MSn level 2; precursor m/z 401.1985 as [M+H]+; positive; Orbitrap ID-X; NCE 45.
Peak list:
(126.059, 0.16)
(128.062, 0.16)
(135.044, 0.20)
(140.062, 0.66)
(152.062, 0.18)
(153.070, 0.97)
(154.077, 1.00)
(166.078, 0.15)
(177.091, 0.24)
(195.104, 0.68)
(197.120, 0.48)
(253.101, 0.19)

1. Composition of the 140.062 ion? C6H7FN3+
2. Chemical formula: C21H25FN4O3
3. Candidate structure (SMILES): Cc1ncnc(N2CCN(C(=O)COc3cccc4c3OC(C)(C)C4)CC2)c1F
